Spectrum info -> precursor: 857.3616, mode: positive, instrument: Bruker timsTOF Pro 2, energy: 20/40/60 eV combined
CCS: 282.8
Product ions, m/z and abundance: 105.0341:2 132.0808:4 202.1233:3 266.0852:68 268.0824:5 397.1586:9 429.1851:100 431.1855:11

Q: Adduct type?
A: [2M+H]+
Q: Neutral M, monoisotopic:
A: 428.1770
Q: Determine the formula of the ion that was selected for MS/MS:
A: C46H57N4O8S2+
Q: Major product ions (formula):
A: 266.0852 C13H16NO3S+, 132.0808 C9H10N+
Q: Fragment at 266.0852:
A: C13H16NO3S+
Q: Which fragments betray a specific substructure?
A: 105.0341 = benzoyl
Q: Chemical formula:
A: C23H28N2O4S
Q: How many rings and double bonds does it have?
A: 11
Q: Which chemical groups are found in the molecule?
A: amide; methoxy; sulfonamide; benzene ring; piperidine
Q: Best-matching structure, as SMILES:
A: c1ccc2c(c1)N(C(=O)c1ccc(S(=O)(=O)N3CCCCC3C)cc1)CC(OC)C2
Q: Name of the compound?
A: 3-methoxy-1-{4-[(2-methylpiperidin-1-yl)sulfonyl]benzoyl}-1,2,3,4-tetrahydroquinoline
